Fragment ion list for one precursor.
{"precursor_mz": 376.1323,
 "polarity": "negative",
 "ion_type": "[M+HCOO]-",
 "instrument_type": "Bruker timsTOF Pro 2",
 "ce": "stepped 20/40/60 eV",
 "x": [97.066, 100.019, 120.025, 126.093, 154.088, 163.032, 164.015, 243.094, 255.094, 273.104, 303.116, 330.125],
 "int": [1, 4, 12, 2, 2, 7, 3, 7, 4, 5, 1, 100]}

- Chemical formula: C17H18FN3O3
- Annotated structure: CNC(=O)C12CCOCC1CN(C(=O)c1ccc(F)c(C#N)c1)C2
